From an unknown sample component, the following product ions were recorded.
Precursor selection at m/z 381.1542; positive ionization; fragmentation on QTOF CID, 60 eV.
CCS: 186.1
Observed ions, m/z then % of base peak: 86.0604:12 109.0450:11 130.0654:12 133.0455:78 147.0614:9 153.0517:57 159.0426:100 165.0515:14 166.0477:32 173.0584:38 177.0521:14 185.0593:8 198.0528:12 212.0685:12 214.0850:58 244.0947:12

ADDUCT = [M+H]+
FRAGMENTS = 214.0850 C11H11F3N+; 177.0521 C8H8F3O+; 173.0584 C9H8F3+; 165.0515 C10H7F2+; 159.0426 C8H6F3+
FORMULA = C18H19F3N4O2
SMILES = O=C(Cn1cc(C2CC2)nn1)N1CCOC(c2cccc(C(F)(F)F)c2)C1
